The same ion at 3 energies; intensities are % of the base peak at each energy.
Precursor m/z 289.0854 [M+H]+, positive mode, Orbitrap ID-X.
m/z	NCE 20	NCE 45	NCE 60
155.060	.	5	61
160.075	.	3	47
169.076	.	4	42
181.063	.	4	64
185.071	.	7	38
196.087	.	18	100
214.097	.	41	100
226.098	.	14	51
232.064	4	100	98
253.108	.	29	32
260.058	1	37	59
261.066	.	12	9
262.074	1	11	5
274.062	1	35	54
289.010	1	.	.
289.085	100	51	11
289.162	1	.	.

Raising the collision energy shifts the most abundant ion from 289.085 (C14H14ClN4O+) to 196.087 (C12H10N3+).
FORMULA: C14H13ClN4O
SMILES: Cc1ccc2c(c1)C(=O)N(C)c1cnc(Cl)nc1N2C
